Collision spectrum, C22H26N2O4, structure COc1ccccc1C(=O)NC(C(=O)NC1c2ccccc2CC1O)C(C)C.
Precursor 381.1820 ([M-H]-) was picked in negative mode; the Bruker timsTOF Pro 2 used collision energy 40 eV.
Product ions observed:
130.066 : 855 [C9H8N-]
141.066 : 999 [C6H9N2O2-]
202.075 : 913 [C11H10N2O2-]
217.079 : 991
232.099 : 582 [C13H14NO3-]
245.130 : 962 [C14H17N2O2-]
249.125 : 687 [C13H17N2O3-]
363.172 : 682 [C22H23N2O3-]
